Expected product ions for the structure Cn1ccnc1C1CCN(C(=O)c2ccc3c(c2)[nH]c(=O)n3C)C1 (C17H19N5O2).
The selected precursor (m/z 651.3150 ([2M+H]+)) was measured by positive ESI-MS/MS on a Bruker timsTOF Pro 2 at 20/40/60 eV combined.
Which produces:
[92.050 ... 29 / 175.051 ... 345 / 326.161 ... 1000]
